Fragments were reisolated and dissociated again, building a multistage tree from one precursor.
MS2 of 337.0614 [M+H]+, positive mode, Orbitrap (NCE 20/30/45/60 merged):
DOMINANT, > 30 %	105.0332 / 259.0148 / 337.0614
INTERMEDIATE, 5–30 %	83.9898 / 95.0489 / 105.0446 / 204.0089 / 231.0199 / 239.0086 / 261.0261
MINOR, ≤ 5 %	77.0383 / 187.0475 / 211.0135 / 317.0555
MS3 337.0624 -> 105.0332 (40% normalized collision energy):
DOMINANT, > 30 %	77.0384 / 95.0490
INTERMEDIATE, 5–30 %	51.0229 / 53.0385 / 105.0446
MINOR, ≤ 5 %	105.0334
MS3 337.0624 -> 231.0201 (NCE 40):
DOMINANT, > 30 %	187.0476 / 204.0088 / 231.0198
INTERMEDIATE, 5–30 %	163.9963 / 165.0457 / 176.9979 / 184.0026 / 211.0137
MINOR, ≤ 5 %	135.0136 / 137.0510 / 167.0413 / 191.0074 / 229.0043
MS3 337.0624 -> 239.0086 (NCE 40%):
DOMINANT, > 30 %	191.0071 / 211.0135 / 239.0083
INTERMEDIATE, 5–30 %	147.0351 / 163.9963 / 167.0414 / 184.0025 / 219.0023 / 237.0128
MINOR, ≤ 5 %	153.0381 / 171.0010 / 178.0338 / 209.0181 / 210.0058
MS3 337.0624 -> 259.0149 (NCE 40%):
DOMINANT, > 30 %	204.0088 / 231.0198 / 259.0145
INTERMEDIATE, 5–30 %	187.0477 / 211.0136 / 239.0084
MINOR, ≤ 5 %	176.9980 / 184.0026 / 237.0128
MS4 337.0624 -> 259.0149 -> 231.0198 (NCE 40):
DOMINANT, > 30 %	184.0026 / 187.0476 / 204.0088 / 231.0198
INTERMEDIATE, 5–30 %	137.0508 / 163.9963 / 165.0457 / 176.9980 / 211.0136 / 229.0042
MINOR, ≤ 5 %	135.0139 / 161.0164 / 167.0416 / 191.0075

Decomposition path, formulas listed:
C16H12F3N2OS+ -(C9H7F3N2S)-> C7H5O+
C16H12F3N2OS+ -(C7H6O)-> C9H6F3N2S+
C16H12F3N2OS+ -(C6H7F)-> C10H5F2N2OS+
C16H12F3N2OS+ -(C6H6)-> C10H6F3N2OS+ -(CO)-> C9H6F3N2S+
formula: C16H11F3N2OS
smiles: C(F)(F)(F)c1cc(C)c2c(N)c(C(=O)c3ccccc3)sc2n1
